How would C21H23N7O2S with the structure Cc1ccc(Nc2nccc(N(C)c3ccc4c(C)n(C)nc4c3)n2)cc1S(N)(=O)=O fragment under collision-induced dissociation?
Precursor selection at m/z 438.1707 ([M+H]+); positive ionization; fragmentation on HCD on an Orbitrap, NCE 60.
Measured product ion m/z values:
56.0492[18] | 106.0646[11] "C7H8N+" | 184.0865[17] | 300.1254[11] | 301.1328[12] | 302.1398[16] | 312.1234[8] | 313.1377[11] | 314.1490[10] | 316.1553[11] | 326.1388[12] | 327.1351[45] | 328.1554[24] "C20H18N5+" | 341.1505[57] "C20H17N6+" | 342.1580[49] "C20H18N6+" | 357.1815[100] "C21H21N6+"
